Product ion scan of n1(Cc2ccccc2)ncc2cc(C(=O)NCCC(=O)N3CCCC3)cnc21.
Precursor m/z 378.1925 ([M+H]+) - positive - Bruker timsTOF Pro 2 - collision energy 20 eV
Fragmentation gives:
72.0822: 145, 126.0924: 210, 236.0824: 620, 253.1095: 21, 307.1201: 794, 378.1938: 1000
CCS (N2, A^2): 204.2
